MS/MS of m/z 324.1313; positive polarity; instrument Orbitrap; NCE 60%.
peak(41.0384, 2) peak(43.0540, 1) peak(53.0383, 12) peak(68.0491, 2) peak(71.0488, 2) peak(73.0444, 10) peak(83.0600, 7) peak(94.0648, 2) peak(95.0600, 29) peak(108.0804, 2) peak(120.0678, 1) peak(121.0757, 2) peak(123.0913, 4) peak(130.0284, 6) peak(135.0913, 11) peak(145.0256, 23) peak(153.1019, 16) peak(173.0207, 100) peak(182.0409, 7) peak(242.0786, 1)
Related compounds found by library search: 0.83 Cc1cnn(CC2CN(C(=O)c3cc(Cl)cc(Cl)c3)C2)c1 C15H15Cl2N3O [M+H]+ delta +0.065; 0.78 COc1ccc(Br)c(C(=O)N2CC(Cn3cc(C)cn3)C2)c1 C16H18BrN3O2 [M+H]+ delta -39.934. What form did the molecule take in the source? [M+H]+. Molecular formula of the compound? C16H16F3N3O. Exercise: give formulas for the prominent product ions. 182.0409 C9H6F2NO+, 173.0207 C8H4F3O+, 145.0256 C7H4F3+, 135.0913 C8H11N2+, 130.0284 C8H4NO+, 95.0600 C5H7N2+, 83.0600 C4H7N2+, 53.0383 C4H5+. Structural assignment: Cc1cnn(CC2CN(C(=O)c3ccccc3C(F)(F)F)C2)c1.
